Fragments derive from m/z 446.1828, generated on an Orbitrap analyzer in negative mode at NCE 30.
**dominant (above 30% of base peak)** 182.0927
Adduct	[M-H]-
Formula	C24H25N5O4
Rdbe	15
Smiles	CN1C(=O)NC2(CCN(C(=O)Nc3cccc(C(=O)N4CCc5ccccc54)c3)CC2)C1=O
